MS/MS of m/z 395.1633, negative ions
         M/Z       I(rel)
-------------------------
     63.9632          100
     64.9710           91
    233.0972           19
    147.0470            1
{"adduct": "[M-H]-", "formula": "C19H28N2O5S", "name": "3-({4-[(oxolan-3-yl)methyl]piperazin-1-yl}sulfonyl)-4-(propan-2-yl)benzoic acid", "smiles": "CC(C)c1ccc(C(=O)O)cc1S(=O)(=O)N1CCN(CC2CCOC2)CC1", "instrument": "Bruker timsTOF Pro 2", "collision_energy": "60 eV", "ccs": "197.4"}
